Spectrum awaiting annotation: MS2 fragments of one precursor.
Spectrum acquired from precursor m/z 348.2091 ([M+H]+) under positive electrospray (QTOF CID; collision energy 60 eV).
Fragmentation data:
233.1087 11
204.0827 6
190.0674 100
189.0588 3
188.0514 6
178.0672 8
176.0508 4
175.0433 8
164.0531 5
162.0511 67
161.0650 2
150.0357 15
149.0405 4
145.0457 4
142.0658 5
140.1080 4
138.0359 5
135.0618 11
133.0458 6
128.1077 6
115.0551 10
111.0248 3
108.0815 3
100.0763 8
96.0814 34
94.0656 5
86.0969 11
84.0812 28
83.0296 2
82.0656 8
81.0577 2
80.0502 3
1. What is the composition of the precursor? C19H27FN3O2+
2. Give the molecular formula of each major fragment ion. 190.0674 C11H9FNO+, 96.0814 C6H10N+, 84.0812 C5H10N+
3. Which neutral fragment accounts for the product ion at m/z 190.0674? C8H18N2O
4. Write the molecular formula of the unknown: C19H26FN3O2
5. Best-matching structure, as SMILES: CN(CC(O)CN1CCC(c2noc3cc(F)ccc23)CC1)C1CC1
